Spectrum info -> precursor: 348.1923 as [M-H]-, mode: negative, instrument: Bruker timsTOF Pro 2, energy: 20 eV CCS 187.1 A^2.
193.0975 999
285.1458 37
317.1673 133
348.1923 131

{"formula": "C18H27N3O4", "precursor_ion": "C18H26N3O4-", "fragments": "193.0975 C10H13N2O2-", "smiles": "CNC(=O)C1(COC)CCCN1CC(=O)NCc1ccccc1OC"}
